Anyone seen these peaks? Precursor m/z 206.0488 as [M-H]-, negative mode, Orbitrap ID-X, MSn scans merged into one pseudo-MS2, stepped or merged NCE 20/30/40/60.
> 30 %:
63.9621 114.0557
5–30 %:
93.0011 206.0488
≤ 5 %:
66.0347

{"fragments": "114.0557 C5H8NO2-, 93.0011 C2H5O2S-, 63.9621 O2S-", "formula": "C7H13NO4S", "rdbe": "2", "groups": "carboxylic acid, sulfonamide, pyrrolidine", "smiles": "CCS(=O)(=O)N1CCCC1C(=O)O", "name": "N-(ethylsulfonyl)-DL-proline"}
